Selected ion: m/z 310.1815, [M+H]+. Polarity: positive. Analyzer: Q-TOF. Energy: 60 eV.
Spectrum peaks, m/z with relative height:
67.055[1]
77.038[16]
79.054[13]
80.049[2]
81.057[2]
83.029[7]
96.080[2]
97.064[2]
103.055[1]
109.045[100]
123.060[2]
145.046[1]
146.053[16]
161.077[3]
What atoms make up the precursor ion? C17H25FNO3+. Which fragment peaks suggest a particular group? 109.045 = fluorobenzyl, 77.038 = phenyl. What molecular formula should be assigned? C17H24FNO3. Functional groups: amide; alcohol; benzene ring; aryl fluoride. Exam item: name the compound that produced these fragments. N-[3,3-bis(hydroxymethyl)cyclobutyl]-4-(3-fluorophenyl)-3-methylbutanamide. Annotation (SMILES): CC(CC(=O)NC1CC(CO)(CO)C1)Cc1cccc(F)c1.
